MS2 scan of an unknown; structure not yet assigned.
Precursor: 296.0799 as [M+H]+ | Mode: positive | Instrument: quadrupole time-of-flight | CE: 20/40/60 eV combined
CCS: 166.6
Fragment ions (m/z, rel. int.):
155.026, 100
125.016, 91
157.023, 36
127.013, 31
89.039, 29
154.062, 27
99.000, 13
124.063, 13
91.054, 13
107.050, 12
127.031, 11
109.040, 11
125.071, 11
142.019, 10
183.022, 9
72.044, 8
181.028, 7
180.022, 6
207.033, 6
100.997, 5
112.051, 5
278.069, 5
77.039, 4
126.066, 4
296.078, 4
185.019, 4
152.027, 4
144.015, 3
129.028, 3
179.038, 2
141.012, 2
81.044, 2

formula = C13H14ClN3O3
smiles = CCc1nonc1NC(=O)COc1ccc(Cl)cc1C
